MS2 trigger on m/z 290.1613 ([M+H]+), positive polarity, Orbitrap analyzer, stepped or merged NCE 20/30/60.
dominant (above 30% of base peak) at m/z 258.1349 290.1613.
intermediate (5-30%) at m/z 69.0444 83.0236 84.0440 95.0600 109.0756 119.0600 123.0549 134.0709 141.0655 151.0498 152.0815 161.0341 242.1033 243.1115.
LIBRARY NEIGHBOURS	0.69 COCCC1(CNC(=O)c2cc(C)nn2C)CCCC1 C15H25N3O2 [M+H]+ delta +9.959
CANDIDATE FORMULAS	C14H19N5O2 (+0.5 ppm), C14H27NOS2 (+2.1 ppm), C9H22F3N5S (-2.7 ppm); 6 CHNOPSFCl formulas within 5 ppm
FORMULA	C14H19N5O2
PRECURSOR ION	C14H20N5O2+
RDBE	8
SMILES	COc1cc(C)nc(N2CC(OC)(c3ccnn3C)C2)n1
